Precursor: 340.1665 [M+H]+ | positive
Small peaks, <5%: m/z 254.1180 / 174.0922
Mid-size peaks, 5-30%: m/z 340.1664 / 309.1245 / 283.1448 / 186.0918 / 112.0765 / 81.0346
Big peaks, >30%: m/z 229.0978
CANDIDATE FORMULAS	C12H27ClN5O2P (+0.4 ppm), C19H21N3O3 (+2.7 ppm), C10H26N7O2PS (-4.1 ppm), C16H25ClF3NO (+4.6 ppm), C13H26ClN3O5 (+9.2 ppm); 45 CHNOPSFCl formulas within 10 ppm
FORMULA	C19H21N3O3
NEUTRAL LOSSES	CH5N (methylamine) to 309.1245
SMILES	Cc1ccc(-c2nc(CCNC(=O)N(C)Cc3ccco3)co2)cc1
NAME	3-[(furan-2-yl)methyl]-3-methyl-1-{2-[2-(4-methylphenyl)-1,3-oxazol-4-yl]ethyl}urea
INSTRUMENT	Bruker timsTOF Pro 2
COLLISION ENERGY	20 eV
CCS	180.7
